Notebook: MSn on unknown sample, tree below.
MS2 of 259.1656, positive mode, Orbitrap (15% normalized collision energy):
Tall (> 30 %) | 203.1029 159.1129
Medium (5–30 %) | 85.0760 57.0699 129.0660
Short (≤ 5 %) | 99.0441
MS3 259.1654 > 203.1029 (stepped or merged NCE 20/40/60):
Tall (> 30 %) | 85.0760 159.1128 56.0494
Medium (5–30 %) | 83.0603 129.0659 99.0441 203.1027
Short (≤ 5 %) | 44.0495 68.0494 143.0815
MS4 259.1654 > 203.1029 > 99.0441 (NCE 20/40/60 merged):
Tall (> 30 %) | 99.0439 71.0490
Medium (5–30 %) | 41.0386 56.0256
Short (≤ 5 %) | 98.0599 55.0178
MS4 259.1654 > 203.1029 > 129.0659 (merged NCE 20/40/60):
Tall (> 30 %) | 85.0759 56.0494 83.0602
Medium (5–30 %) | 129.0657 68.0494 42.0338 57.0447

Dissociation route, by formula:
C12H23N2O4+ -(C4H8)-> C8H15N2O4+ -(C3H8N2O2)-> C5H7O2+
C12H23N2O4+ -(C4H8)-> C8H15N2O4+ -(C3H6O2)-> C5H9N2O2+
adduct: [M+H]+
formula: C12H22N2O4
smiles: COC(=O)CC1CN(C(=O)OC(C)(C)C)CCN1
